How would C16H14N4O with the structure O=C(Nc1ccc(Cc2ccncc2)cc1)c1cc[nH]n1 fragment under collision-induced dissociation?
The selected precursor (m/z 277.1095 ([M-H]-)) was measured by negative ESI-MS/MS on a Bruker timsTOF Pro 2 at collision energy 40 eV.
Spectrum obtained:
67.030 : 59, 104.050 : 10, 183.090 : 15, 207.092 : 100, 209.071 : 47
Collision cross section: 173.5
